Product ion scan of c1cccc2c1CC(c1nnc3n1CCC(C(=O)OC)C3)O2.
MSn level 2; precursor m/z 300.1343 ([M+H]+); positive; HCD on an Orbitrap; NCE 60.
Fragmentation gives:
59.0489   13
68.0492   15
80.0492   9
91.0539   70
95.0601   33
96.0441   18
119.0488   16
122.0709   100
146.0597   21
182.0922   32
240.1130   44
300.1342   11
